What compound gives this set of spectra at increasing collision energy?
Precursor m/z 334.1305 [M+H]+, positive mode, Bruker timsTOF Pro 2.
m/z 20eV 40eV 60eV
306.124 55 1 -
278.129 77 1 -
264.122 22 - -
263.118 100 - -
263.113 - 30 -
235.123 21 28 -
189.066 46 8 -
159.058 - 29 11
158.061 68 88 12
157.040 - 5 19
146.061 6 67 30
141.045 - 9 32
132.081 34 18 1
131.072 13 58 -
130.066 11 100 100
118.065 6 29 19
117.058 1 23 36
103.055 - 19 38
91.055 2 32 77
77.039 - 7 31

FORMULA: C18H15N5O2
SMILES: Cc1cccc(-n2cc(C(=O)Nc3ccc4c(c3)C(=O)NC4)nn2)c1
